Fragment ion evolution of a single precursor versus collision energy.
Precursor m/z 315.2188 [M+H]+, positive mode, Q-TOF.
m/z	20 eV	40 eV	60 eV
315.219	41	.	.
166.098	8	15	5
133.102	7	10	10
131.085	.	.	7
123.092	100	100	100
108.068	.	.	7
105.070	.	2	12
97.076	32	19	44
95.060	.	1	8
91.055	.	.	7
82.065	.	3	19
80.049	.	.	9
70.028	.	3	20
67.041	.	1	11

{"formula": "C18H26N4O", "smiles": "Cc1cc(C)cc(C(C)NC(=O)NC(C)c2cn(C)nc2C)c1"}
